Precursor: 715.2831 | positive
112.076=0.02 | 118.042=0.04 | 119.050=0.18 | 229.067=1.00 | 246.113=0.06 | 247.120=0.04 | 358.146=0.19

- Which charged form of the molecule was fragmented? [2M+H]+
- Molecular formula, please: C20H20FNO4
- In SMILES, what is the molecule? O=C(O)C1CCN(C(=O)c2cccc(COc3cccc(F)c3)c2)CC1
- Which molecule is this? 1-{3-[(3-fluorophenoxy)methyl]benzoyl}piperidine-4-carboxylic acid
- Instrument: Bruker timsTOF Pro 2
- CE: 60 eV
- Collision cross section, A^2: 255.2
